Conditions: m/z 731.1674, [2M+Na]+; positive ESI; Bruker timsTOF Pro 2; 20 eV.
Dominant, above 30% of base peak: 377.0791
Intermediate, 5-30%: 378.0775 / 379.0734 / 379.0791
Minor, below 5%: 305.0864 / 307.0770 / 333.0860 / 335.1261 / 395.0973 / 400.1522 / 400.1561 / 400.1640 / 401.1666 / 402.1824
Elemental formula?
C15H16ClFN4O3
